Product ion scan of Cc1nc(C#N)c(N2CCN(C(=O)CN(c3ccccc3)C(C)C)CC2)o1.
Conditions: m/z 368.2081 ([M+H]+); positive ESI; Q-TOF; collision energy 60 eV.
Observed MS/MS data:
106.0655 100 C7H8N+
77.0386 15 C6H5+
79.0545 8 C6H7+
133.0890 4 C9H11N+
148.1124 3 C10H14N+
CCS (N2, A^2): 186.3
